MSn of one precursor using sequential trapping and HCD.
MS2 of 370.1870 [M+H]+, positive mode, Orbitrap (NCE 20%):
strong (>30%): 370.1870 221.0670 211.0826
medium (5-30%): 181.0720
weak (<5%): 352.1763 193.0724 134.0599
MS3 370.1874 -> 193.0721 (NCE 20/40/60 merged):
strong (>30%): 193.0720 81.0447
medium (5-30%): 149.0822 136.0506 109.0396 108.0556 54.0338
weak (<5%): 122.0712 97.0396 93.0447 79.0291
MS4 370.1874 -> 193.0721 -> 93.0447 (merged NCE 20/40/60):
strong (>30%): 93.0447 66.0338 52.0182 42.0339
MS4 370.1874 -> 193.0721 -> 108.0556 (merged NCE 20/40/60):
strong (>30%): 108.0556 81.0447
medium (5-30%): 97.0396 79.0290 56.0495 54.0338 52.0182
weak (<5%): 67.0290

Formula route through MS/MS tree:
C19H24N5O3+ -(C11H15NO)-> C8H9N4O2+
{"formula": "C19H23N5O3", "smiles": "CCC(C)c1ccc(NC(=O)Cn2cnc3c2c(=O)n(C)c(=O)n3C)cc1"}
